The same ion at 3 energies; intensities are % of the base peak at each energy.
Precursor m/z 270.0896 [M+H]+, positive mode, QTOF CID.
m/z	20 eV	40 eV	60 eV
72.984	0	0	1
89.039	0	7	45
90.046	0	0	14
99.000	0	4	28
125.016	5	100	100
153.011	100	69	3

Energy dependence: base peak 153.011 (C8H6ClO+) at low CE -> 125.016 (C7H6Cl+) at high CE.
Key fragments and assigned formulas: 153.011 C8H6ClO+, 125.016 C7H6Cl+, 90.046 C7H6+, 89.039 C7H5+. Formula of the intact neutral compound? C13H16ClNO3. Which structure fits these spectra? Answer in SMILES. Cc1c(Cl)cccc1C(=O)N(CC(=O)O)C(C)C.
